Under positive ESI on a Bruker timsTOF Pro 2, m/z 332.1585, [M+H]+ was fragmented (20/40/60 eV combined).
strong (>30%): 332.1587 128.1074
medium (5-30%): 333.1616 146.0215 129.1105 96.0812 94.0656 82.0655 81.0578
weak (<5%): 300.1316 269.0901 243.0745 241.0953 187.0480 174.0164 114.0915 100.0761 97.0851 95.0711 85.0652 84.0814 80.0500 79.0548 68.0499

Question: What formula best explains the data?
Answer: C15H20F3N3O2
Question: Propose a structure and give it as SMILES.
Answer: FC(F)(F)c1ccc(C(=O)N(C)CC2CC(OC)CN2C)nc1
